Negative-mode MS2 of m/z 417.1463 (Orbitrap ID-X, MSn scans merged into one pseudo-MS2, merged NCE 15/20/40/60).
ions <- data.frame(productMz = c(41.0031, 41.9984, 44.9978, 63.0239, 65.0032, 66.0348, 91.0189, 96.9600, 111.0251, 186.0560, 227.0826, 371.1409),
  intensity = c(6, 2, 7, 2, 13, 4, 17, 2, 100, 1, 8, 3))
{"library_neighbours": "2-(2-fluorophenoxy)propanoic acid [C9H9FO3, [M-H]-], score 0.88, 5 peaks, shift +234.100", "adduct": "[M+HCOO]-", "neutral_mass": "372.1485", "formula": "C20H21FN2O4", "groups": "ester; methoxy; urea; benzene ring; pyrrolidine; aryl fluoride", "smiles": "COC(=O)C1CC(Oc2ccccc2F)CN1C(=O)Nc1cccc(C)c1"}
